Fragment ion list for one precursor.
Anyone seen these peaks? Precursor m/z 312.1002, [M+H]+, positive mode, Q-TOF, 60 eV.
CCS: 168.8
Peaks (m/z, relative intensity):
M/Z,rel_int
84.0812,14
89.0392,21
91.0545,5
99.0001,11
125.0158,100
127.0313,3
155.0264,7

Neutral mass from [M+H]+: 312.1002 - 1.0073 = 311.0929 Da.
10 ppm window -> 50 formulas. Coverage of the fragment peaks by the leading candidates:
C14H10FN7O -0.5 ppm, 100%
C15H18ClNO4 +1.6 ppm, 100%
C16H14ClN5 -2.7 ppm, 100%
C14H13N7S -7.7 ppm, 100%
Fragment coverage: C15H18ClNO4 equals C16H14ClN5. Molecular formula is C15H18ClNO4 (+1.6 ppm, RDBE 7).
With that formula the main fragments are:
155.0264 C8H8ClO+, loss of C7H11NO3
125.0158 C7H6Cl+, loss of C8H13NO4; chlorobenzyl
99.0001 C5H4Cl+, loss of C10H15NO4
91.0545 C7H7+, loss of C8H12ClNO4; benzyl/tropylium
89.0392 C7H5+, loss of C8H14ClNO4
84.0812 C5H10N+, loss of C10H9ClO4
Pretty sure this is 1-[2-(5-chloro-2-methoxyphenyl)acetyl]-3-methylpyrrolidine-3-carboxylic acid, C15H18ClNO4, SMILES c1(OC)ccc(Cl)cc1CC(=O)N1CCC(C)(C(=O)O)C1.
